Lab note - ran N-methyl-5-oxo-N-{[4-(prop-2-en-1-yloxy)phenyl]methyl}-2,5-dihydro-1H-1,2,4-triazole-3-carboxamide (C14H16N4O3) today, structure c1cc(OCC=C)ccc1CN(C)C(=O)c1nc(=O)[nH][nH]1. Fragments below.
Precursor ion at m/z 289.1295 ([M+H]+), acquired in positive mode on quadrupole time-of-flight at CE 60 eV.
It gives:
s (> 30 %) at m/z 77.040 [C6H5+] 91.054 [C7H7+] 107.051 [C7H7O+] 112.015 [C3H2N3O2+] 128.065 [C10H8+].
m (5–30 %) at m/z 103.056 [C8H7+] 104.061 [C8H8+] 107.047 115.054 [C9H7+] 131.048.
CCS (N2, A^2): 257.7
